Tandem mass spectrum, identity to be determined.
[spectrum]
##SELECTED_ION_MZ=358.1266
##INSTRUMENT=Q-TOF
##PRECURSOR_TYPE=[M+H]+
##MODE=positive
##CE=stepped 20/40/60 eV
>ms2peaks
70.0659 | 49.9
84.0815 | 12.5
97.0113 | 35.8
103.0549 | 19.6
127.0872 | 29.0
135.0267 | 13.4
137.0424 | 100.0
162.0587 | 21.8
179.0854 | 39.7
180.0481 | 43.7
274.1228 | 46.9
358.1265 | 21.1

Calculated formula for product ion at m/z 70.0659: C4H8N+. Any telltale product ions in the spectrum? 70.0659 = pyrrolinium (proline/pyrrolidine immonium). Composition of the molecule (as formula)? C15H23N3O3S2. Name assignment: N-{[(2R)-1-methanesulfonylpyrrolidin-2-yl]methyl}-2-(thiophen-2-yl)pyrrolidine-1-carboxamide. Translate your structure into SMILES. CS(=O)(=O)N1CCCC1CNC(=O)N1CCCC1c1cccs1.
